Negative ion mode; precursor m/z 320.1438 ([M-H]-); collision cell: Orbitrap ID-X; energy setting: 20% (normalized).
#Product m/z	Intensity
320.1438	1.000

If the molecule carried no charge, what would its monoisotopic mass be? 321.1511. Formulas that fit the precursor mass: C16H23N3O2S (-0.1 ppm), C14H25FNO4P (+1.7 ppm), C9H23N9S2 (-2.2 ppm), C13H24FN3O3S (-3.6 ppm), C9H20FN9OS (+4.7 ppm); 15 CHNOPSFCl formulas within 5 ppm. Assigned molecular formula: C16H23N3O2S. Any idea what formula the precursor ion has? C16H22N3O2S-.
